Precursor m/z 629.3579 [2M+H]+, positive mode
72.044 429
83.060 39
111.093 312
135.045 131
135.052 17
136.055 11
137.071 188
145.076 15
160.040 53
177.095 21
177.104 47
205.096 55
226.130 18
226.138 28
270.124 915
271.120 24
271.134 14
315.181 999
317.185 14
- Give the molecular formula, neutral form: C17H22N4O2
- DBE: 9
- Please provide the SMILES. CCc1cc(C(=O)Nc2ccc(C(=O)N(C)C)c(C)c2)n(C)n1
- So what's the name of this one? N-[4-(dimethylcarbamoyl)-3-methylphenyl]-3-ethyl-1-methyl-1H-pyrazole-5-carboxamide
- Which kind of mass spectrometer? Bruker timsTOF Pro 2
- Which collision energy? 60 eV
- CCS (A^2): 256.4
